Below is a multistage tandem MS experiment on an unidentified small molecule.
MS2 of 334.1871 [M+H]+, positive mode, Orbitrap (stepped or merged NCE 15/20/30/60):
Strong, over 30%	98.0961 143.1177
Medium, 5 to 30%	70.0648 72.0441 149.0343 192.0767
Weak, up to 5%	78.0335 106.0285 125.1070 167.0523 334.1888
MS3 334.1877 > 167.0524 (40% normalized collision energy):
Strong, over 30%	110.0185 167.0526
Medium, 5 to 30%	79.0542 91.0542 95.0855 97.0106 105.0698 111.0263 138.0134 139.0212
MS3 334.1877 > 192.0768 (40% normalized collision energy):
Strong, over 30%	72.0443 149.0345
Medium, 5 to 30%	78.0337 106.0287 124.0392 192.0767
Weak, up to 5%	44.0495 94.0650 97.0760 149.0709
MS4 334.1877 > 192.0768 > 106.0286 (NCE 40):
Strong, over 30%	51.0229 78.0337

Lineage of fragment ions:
C16H24N5O3+ -(C7H14N2O)-> C9H10N3O2+ -(C3H6N2O)-> C6H4NO+
FORMULA	C16H23N5O3
SMILES	CCN1CCCC(NC(=O)Nc2ccc(C(=O)N(C)C)cn2)C1=O
